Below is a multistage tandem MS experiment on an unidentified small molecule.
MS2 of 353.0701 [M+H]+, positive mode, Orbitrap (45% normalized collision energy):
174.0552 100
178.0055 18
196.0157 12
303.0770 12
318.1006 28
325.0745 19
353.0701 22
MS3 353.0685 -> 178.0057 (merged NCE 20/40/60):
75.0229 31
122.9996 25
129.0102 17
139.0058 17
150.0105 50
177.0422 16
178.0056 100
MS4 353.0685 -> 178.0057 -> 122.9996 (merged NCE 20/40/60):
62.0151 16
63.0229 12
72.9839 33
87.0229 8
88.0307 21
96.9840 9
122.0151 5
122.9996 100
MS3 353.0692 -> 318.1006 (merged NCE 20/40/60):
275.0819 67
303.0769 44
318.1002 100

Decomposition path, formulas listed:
C19H14ClN2O3+ -(C10H9NO2)-> C9H5ClNO+ -(C2HNO)-> C7H4Cl+
C19H14ClN2O3+ -(Cl)-> C19H14N2O3+
FORMULA	C19H13ClN2O3
SMILES	Cn1c2c(c3cc(O)ccc31)C(=O)C(Nc1ccc(Cl)cc1)=CC2=O
NAME	Antifungal agent 1
